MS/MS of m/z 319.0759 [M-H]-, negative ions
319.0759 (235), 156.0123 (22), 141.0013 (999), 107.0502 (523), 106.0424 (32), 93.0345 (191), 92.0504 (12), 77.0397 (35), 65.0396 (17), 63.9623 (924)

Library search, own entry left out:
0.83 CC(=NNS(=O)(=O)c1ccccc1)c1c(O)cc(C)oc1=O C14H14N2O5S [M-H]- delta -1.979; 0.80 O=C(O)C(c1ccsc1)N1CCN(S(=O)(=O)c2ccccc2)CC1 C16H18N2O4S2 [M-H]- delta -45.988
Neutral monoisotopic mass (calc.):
320.0831
Molecular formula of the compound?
C15H16N2O4S
Identify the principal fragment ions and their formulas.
141.0013 C6H5O2S-; 107.0502 C7H7O-; 93.0345 C6H5O-; 77.0397 C6H5-; 63.9623 O2S-
Anyone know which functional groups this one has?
amide; sulfonamide; benzene ring
Assigned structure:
Cc1ccccc1OCC(=O)NNS(=O)(=O)c1ccccc1
Instrument:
Orbitrap ID-X, MSn scans merged into one pseudo-MS2
Energy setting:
merged NCE 20/30/40/60
